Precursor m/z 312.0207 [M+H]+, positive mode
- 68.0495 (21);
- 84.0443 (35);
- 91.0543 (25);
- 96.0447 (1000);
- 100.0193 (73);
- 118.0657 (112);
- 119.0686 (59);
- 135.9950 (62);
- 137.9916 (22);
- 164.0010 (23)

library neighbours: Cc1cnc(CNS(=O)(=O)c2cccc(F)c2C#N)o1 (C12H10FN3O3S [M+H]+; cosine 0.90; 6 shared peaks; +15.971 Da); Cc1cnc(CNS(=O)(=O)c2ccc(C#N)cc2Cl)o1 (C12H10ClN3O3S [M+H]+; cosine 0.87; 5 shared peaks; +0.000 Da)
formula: C12H10ClN3O3S
smiles: Cc1cnc(CNS(=O)(=O)c2cccc(Cl)c2C#N)o1
instrument: Bruker timsTOF Pro 2
collision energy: 60 eV
ccs: 160.8
